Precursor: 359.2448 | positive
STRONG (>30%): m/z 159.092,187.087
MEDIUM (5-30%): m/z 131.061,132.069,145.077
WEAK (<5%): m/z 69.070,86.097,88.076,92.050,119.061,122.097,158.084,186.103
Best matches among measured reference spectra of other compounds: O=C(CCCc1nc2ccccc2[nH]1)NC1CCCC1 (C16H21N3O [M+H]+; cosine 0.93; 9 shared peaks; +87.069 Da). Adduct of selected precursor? [M+H]+. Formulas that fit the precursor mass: C12H32ClFN8O (+1.0 ppm), C20H30N4O2 (+1.8 ppm), C10H28F2N10O2 (+2.9 ppm), C15H31ClN8 (+4.2 ppm), C20H35FO2S (+9.3 ppm); 25 CHNOPSFCl formulas within 10 ppm. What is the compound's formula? C20H30N4O2. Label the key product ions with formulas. 187.087 C11H11N2O+, 159.092 C10H11N2+, 145.077 C9H9N2+. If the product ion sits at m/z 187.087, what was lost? C9H20N2O. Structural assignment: CCC(C)(CNC(=O)CCCc1nc2ccccc2[nH]1)N1CCOCC1. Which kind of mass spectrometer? Bruker timsTOF Pro 2. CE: 60 eV. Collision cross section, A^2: 187.5.
